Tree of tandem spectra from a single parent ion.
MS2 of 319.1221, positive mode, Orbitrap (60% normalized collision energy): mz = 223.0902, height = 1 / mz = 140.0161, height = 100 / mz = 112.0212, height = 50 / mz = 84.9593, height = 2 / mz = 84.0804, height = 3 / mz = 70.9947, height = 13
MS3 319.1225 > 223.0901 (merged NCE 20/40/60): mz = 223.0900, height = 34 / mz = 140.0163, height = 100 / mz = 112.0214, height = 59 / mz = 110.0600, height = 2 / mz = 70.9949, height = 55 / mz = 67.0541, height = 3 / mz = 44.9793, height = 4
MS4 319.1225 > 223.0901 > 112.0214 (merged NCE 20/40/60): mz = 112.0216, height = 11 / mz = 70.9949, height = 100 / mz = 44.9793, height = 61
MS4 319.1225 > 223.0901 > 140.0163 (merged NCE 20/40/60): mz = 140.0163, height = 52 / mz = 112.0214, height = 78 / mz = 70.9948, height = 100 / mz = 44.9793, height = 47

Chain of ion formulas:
C15H19N4O2S+ -(C4H4N2O)-> C11H15N2OS+ -(C6H9NO)-> C5H6NS+
C15H19N4O2S+ -(C4H4N2O)-> C11H15N2OS+ -(C5H9N)-> C6H6NOS+
ADDUCT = [M+H]+
FORMULA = C15H18N4O2S
SMILES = Cc1nc(C)c(C(=O)N2CCCC(Oc3cccnn3)C2)s1
